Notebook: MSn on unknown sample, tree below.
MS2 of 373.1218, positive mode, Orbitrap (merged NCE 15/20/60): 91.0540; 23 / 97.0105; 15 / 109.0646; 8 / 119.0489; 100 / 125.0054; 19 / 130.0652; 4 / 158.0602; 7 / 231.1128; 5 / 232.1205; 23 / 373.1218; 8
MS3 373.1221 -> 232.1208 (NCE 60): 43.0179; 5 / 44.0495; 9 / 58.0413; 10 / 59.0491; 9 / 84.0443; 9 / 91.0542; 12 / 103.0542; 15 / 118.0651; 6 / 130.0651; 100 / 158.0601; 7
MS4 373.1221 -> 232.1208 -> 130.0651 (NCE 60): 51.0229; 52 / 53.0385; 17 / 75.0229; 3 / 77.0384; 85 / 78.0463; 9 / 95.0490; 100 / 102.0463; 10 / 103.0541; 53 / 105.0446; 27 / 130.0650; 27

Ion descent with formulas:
C19H21N2O4S+ -(C6H5O2S)-> C13H16N2O2+ -(C4H8NO2)-> C9H8N+
What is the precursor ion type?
[M+H]+
Which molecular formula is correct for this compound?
C19H20N2O4S
Putative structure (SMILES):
COCCNc1oc(-c2ccccc2C)nc1S(=O)(=O)c1ccccc1
